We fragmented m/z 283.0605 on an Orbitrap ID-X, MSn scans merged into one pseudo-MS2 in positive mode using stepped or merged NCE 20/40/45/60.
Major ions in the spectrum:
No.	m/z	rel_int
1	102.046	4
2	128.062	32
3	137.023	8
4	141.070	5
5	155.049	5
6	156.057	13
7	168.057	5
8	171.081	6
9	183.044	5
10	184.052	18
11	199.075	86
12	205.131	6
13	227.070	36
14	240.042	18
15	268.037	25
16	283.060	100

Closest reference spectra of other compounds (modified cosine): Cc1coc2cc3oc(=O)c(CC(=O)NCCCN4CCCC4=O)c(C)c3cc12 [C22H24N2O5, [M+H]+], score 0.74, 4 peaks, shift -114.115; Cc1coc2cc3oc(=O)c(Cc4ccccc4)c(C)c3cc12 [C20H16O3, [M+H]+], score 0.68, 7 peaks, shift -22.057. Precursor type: [M+H-2H2O]+. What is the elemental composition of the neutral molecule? C16H14O7. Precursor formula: C16H11O5+. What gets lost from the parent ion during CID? CH3 (a methyl radical) to 268.037. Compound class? Benzophenones. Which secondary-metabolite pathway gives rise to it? Polyketides / Aromatic polyketides / Benzophenones. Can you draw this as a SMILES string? COC(=O)c1cc(O)cc(O)c1C(=O)c1c(O)cc(C)cc1O. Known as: methyl 2-(2,6-dihydroxy-4-methylbenzoyl)-3,5-dihydroxybenzoate.
